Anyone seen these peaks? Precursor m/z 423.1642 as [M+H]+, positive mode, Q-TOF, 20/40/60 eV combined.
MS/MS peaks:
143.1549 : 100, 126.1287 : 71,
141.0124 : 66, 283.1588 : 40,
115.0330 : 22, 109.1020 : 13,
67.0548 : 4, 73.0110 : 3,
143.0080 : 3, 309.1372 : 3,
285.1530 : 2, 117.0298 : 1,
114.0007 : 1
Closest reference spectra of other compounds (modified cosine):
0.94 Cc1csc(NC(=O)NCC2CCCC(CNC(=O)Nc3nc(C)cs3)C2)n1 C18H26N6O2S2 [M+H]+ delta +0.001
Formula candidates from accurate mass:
C18H26N6O2S2 (+2.5 ppm), C18H30O9S (-9.8 ppm), C14H26F4N4O4S (-9.9 ppm); 194 CHNOPSFCl formulas within 10 ppm
Give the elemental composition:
C18H26N6O2S2
Translate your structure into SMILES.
Cc1cnc(NC(=O)NCC2CCCC(CNC(=O)Nc3ncc(C)s3)C2)s1
